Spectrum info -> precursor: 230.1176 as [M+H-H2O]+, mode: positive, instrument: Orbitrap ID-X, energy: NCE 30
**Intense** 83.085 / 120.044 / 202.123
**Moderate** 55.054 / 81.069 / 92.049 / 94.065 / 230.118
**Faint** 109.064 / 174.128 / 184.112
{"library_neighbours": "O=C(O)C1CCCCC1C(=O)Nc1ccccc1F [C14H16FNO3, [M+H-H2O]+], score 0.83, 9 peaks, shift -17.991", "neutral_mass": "247.1208", "formula": "C14H17NO3", "precursor_ion": "C14H16NO2+", "name": "2-(phenylcarbamoyl)cyclohexane-1-carboxylic Acid", "smiles": "O=C(O)C1CCCCC1C(=O)Nc1ccccc1"}
